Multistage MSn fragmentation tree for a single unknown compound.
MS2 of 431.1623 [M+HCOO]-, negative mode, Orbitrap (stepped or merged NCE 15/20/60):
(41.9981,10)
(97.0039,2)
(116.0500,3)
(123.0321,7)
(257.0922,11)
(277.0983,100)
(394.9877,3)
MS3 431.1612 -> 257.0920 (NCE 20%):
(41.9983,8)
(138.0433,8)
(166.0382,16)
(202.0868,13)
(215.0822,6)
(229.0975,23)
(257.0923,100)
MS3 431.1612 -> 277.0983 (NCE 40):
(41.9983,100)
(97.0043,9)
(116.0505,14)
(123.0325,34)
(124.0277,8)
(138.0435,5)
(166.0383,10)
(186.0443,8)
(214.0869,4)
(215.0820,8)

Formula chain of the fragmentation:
C22H24FN2O6- -(C8H11FO3)-> C14H13N2O3-
C22H24FN2O6- -(C5H11FO4)-> C17H13N2O2-
Give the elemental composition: C21H23FN2O4
Translate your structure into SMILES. CC(NC(=O)C(Cc1ccccc1)NC(=O)OCc1ccccc1)C(=O)CF
